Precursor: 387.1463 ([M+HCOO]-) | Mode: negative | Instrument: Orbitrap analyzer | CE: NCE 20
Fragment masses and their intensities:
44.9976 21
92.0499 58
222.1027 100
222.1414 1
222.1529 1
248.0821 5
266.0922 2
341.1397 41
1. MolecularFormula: C21H18N4O
2. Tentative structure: Cc1ccn2cc(-c3cccc(NC(=O)Nc4ccccc4)c3)nc2c1
